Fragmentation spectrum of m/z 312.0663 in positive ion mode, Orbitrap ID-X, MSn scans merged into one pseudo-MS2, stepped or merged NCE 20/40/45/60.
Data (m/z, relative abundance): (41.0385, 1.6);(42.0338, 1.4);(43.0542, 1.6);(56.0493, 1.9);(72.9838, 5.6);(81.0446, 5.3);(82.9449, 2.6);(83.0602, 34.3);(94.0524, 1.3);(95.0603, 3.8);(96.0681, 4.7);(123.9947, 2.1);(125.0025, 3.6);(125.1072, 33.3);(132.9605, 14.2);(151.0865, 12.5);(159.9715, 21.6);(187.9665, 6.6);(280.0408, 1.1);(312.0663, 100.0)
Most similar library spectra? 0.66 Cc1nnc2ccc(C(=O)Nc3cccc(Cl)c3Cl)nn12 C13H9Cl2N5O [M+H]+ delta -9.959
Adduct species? [M+H]+
Identify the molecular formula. C14H15Cl2N3O
State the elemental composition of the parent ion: C14H16Cl2N3O+
Assign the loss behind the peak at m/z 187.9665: C7H12N2
Which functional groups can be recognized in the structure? amide, benzene ring, pyrazole, aryl chloride
What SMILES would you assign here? c1(Cl)cccc(NC(=O)c2cc(CCC)nn2C)c1Cl
